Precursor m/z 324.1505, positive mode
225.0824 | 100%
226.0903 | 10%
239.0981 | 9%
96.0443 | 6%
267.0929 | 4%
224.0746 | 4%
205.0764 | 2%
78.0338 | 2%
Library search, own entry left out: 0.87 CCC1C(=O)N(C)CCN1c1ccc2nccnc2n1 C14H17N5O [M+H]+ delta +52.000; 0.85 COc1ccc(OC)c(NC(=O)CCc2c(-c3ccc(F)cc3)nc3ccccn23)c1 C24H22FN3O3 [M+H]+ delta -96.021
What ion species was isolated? [M+H]+
Possible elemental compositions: C19H18FN3O (-0.5 ppm), C13H26ClN3O2S (-0.6 ppm), C13H23ClF5N (-2.2 ppm), C16H19F2N3O2 (-4.1 ppm), C8H21ClF3N7O (-4.9 ppm); 19 CHNOPSFCl formulas within 5 ppm
Deduce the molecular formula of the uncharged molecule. C19H18FN3O
Assign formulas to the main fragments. 267.0929 C16H12FN2O+; 239.0981 C15H12FN2+; 226.0903 C14H11FN2+; 225.0824 C14H10FN2+; 224.0746 C14H9FN2+; 96.0443 C5H6NO+
Structural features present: amide; benzene ring; pyridine; imidazole; aryl fluoride
Proposed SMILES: c1(CCC(=O)NC2CC2)c(-c2ccc(F)cc2)nc2ccccn12
Instrument: Orbitrap ID-X
Which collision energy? NCE 60%
